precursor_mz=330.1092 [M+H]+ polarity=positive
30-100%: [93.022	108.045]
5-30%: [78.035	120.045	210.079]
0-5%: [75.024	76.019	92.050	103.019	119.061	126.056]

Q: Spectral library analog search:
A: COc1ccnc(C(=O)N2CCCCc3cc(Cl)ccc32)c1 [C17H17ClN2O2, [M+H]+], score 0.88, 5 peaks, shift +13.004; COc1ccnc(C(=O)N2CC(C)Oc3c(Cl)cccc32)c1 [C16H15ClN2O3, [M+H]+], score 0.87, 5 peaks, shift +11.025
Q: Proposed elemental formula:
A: C16H15N3O5
Q: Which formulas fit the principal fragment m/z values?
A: 120.045 C7H6NO+, 108.045 C6H6NO+, 93.022 C5H3NO+
Q: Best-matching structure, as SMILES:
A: COc1ccnc(C(=O)Nc2ccc(C(=O)NCC(=O)O)cc2)c1
Q: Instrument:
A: Bruker timsTOF Pro 2
Q: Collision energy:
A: 60 eV
Q: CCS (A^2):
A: 184.6
